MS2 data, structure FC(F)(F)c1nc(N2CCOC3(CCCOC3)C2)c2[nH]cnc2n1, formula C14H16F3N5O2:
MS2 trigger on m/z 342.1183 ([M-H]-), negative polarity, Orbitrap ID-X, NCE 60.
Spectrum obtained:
large (30-100%): 201.0260 242.0650 214.0339 228.0494 186.0152 117.0202 266.0659 | medium (5-30%): 202.0340
